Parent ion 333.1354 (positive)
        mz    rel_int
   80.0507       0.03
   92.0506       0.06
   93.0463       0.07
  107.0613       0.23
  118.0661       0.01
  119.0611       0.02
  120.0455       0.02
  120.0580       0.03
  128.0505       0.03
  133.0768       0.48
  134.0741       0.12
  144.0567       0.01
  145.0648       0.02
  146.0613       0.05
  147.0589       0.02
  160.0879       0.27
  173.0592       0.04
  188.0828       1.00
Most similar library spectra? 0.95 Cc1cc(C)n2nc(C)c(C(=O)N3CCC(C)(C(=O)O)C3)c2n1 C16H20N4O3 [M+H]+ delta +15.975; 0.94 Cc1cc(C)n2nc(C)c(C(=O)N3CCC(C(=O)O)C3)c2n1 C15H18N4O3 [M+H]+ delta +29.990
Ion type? [M+H]+
Which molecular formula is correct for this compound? C19H16N4O2
Elucidated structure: Cc1cc(C)n2nc(C)c(C(=O)Oc3ccc4ccncc4c3)c2n1
Instrument: Bruker timsTOF Pro 2
Which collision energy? 60 eV
CCS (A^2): 186.4
